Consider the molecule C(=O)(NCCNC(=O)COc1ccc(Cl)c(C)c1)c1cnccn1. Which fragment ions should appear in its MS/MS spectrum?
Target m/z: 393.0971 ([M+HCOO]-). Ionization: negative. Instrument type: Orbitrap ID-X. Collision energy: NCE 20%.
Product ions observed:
44.998 : 33
123.019 : 35
137.035 : 36
198.032 : 7
267.053 : 9
289.085 : 42
319.095 : 6
347.091 : 100
